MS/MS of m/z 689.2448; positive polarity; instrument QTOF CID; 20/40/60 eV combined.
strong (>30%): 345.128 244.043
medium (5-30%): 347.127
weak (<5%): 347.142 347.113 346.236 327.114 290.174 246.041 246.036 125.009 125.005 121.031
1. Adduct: [2M+H]+
2. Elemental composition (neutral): C18H20N2O3S
3. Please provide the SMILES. Cc1cscc1C(=O)Nc1ccc(C(=O)N2CCC(O)CC2)cc1
